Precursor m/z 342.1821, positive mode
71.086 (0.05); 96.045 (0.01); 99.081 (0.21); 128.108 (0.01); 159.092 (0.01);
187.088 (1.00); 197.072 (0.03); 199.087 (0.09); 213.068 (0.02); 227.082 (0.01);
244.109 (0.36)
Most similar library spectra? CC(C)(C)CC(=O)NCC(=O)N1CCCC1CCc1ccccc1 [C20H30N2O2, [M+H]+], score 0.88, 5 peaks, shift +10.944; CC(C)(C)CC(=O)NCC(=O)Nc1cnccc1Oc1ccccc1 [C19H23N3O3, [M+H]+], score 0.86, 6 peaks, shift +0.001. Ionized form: [M+H]+. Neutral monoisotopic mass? 341.1739. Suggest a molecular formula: C19H23N3O3. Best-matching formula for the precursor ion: C19H24N3O3+. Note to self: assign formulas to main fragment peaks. 244.109 C13H14N3O2+; 199.087 C12H11N2O+; 187.088 C11H11N2O+; 99.081 C6H11O+; 71.086 C5H11+. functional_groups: amide, benzene ring, pyridine. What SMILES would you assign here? CC(C)(C)CC(=O)NCC(=O)Nc1cccc(Oc2ccncc2)c1. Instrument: Bruker timsTOF Pro 2. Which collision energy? 40 eV. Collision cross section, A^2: 196.2.
